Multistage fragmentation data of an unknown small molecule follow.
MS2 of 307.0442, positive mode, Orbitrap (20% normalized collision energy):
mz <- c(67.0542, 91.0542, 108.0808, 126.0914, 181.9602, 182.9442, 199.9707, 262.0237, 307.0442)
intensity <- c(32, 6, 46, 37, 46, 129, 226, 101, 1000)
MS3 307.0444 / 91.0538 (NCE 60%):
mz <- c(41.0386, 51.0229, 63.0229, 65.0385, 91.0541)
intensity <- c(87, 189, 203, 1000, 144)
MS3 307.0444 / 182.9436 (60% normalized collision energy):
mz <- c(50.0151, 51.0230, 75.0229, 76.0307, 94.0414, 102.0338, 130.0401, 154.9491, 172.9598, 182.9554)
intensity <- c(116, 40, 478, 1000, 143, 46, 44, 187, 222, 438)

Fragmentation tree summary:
C14H16BrN2O+, minus C7H9BrN2O gives C7H7+
C14H16BrN2O+, minus C7H12N2 gives C7H4BrO+
Question: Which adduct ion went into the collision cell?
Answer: [M+H]+
Question: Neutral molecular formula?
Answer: C14H15BrN2O
Question: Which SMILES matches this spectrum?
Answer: O=C(NN=C1CC2CCC1C2)c1ccccc1Br
